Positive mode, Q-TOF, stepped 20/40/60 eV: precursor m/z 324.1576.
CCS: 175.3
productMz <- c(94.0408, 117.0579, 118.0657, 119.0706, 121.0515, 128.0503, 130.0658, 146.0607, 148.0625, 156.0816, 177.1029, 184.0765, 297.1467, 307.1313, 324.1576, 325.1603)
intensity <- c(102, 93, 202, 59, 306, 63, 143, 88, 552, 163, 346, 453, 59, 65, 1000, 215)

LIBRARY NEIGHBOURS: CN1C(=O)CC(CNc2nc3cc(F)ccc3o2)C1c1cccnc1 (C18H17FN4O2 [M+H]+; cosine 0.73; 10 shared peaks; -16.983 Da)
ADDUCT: [M+H]+
NEUTRAL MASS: 323.1495
FORMULA: C16H17N7O
SMILES: CN1C(=O)CC(CNc2nccn3cnnc23)C1c1cccnc1
